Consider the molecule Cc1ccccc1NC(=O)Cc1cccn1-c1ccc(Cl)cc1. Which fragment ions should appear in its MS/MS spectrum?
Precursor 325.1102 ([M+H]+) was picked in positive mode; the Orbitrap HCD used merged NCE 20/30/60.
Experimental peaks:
96.0442; 2 | 108.0806; 10 [C7H10N+] | 154.0650; 14 [C11H8N+] | 155.0727; 74 [C11H9N+] | 190.0417; 100 [C11H9ClN+] | 218.0369; 5 [C12H9ClNO+] | 325.1105; 7 [C19H18ClN2O+]
